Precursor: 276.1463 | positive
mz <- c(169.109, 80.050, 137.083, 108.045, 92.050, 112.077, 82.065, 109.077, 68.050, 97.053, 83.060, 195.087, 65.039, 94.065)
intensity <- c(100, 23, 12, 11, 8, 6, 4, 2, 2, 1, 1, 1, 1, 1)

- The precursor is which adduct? [M+H]+
- Molecular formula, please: C13H17N5O2
- Candidate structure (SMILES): COC1CN(C(=O)c2[nH]ccc2C)CC1c1c[nH]nn1
- Which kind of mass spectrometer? Bruker timsTOF Pro 2
- CE: 20/40/60 eV combined
- CCS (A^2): 161.0
